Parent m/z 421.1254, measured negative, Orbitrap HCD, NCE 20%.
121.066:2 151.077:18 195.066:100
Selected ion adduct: [M-H]-. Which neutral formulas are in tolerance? C19H22N2O9 (+0.3 ppm), C13H28Cl2N4O7 (-2.0 ppm), C20H18N6O5 (-2.8 ppm); 108 CHNOPSFCl formulas within 5 ppm. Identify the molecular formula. C19H22N2O9. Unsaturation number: 10. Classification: Pyrimidine nucleosides. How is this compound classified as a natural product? Carbohydrates; Nucleosides; Pyrimidine nucleos(t)ides. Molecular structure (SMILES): COc1cc(C)c(C(=O)OC2C(O)C(CO)OC2n2ccc(=O)[nH]c2=O)c(OC)c1. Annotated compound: kipukasin E. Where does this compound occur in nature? Aspergillus versicolor.
